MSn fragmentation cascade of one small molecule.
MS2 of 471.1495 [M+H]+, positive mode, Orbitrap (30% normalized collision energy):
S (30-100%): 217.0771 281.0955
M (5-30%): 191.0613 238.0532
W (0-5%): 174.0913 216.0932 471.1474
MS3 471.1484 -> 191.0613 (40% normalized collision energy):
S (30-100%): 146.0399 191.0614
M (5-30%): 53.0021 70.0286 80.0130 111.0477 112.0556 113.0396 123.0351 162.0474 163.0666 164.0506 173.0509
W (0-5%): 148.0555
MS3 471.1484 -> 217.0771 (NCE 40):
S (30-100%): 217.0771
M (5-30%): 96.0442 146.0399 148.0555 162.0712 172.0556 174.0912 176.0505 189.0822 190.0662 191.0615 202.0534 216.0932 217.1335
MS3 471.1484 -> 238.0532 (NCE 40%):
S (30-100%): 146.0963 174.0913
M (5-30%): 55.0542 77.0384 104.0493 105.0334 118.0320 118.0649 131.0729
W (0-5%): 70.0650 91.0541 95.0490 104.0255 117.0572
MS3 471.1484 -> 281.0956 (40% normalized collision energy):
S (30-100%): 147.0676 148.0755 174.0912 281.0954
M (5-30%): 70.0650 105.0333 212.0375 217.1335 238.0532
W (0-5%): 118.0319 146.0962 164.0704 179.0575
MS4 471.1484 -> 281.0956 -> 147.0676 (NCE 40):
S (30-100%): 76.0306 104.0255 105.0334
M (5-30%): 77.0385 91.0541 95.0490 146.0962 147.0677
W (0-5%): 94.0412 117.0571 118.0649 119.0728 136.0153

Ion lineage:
C23H24FN4O4S+ -(C13H16N2O3S)-> C10H8FN2O+
C23H24FN4O4S+ -(C11H14N2O3S)-> C12H10FN2O+
C23H24FN4O4S+ -(C12H12FN3O)-> C11H12NO3S+
C23H24FN4O4S+ -(C10H7FN2O)-> C13H17N2O3S+ -(C4H8NO2S)-> C9H9NO+
MolecularFormula:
C23H23FN4O4S
Annotated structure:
O=C(NCCn1nc(-c2ccc(F)cc2)ccc1=O)c1ccc(S(=O)(=O)N2CCCC2)cc1
